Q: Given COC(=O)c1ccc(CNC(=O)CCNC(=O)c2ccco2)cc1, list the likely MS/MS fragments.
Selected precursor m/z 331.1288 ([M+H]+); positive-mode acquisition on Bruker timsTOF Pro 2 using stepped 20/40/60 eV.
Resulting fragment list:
95.0129 100
166.0506 71
124.0396 41
149.0603 21
121.0653 18
112.0396 12
299.1033 4
220.0975 4
331.1284 3
